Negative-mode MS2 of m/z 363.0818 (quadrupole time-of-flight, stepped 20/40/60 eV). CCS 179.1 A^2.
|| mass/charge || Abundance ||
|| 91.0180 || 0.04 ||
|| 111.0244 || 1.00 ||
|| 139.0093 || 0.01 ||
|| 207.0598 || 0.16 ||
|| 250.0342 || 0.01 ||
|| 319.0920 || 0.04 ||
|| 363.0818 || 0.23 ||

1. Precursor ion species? [M-H]-
2. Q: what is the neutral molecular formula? C17H17FN2O4S
3. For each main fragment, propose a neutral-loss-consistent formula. 319.0920 C16H16FN2O2S-; 207.0598 C10H11N2OS-; 91.0180 C6H3O-
4. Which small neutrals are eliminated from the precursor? CO2 (carbon dioxide) to 319.0920
5. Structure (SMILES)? Cc1nc(COc2ccc(F)cc2)sc1C(=O)N1CCCC1C(=O)O
